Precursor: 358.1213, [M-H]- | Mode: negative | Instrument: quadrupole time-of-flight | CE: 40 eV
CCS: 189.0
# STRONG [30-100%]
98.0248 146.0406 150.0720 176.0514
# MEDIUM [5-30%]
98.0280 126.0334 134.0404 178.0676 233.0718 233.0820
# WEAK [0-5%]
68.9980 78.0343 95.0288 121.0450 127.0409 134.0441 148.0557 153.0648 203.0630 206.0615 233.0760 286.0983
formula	C18H18FN3O4
rdbe	11
groups	amide, lactam, alcohol, benzene ring, aryl fluoride
smiles	O=C(C1CCN(c2ccc(F)cc2)C1=O)N1CC(c2cc(CO)on2)C1
name	1-(4-fluorophenyl)-3-{3-[5-(hydroxymethyl)-1,2-oxazol-3-yl]azetidine-1-carbonyl}pyrrolidin-2-one
